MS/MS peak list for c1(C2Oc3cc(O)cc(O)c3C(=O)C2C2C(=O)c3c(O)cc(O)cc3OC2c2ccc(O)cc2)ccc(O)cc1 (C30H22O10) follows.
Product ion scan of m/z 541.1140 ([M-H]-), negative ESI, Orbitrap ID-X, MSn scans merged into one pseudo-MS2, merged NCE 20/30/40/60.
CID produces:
57.0344/100 "C3H5O-";
125.0243/97 "C6H5O3-";
309.0404/48 "C17H9O6-";
41.0031/30 "C2HO-";
65.0031/26 "C4HO-";
107.0137/26 "C6H3O2-";
151.0034/25 "C7H3O4-";
415.0827/15 "C24H15O7-";
277.0501/14 "C17H9O4-";
371.0928/14 "C23H15O5-";
83.0137/12 "C4H3O2-";
541.1137/9 "C30H21O10-";
159.0451/5 "C10H7O2-";
283.0608/4 "C16H11O5-";
237.0555/4 "C15H9O3-";
93.0343/4 "C6H5O-";
311.0564/4 "C17H11O6-";
341.0308/4 "C17H9O8-";
229.0501/4 "C13H9O4-";
305.0816/3
